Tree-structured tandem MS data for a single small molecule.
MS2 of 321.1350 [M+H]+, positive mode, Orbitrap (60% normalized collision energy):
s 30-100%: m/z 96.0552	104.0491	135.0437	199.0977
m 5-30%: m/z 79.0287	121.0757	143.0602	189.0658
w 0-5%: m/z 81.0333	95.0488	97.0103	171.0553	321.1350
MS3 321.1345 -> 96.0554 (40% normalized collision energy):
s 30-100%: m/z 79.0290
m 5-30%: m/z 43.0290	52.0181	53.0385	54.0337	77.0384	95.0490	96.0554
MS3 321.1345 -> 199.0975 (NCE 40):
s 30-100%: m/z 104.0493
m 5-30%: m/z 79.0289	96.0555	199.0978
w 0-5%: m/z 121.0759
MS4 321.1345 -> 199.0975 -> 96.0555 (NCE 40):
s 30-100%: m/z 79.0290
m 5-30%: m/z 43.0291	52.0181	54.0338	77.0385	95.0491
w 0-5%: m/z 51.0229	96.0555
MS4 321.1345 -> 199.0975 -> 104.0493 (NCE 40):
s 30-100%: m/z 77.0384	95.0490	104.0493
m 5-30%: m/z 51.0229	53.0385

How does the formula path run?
C18H17N4O2+ -(C7H6O2)-> C11H11N4+
Predicted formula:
C18H16N4O2
Predicted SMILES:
Nc1nc(-c2ccccc2)nc(N)c1Cc1ccc2c(c1)OCO2
Record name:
6-amino-5-(1,3-benzodioxol-5-ylmethyl)-2-phenyl-4-pyrimidinylamine
